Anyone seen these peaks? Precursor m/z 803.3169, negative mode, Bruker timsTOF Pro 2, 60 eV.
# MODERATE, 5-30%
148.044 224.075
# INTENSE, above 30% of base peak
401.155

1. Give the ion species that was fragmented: [2M-H]-
2. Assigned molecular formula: C21H26N2O4S
3. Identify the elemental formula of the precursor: C42H51N4O8S2-
4. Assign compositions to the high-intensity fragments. 224.075 C11H14NO2S-, 148.044 C5H10NO2S-
5. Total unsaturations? 10
6. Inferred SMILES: COCc1cccc(CNC(=O)c2cccc(S(=O)(=O)NC3CCCC3)c2)c1
